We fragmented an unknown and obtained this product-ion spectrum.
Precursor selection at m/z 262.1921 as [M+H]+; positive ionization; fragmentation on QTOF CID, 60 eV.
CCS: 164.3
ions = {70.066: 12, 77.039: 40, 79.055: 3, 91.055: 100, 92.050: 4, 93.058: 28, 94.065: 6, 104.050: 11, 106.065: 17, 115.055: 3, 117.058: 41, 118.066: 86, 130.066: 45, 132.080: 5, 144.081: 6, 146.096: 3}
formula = C15H23N3O
smiles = CCC(C)NC(=O)N1CCC(Nc2ccccc2)C1
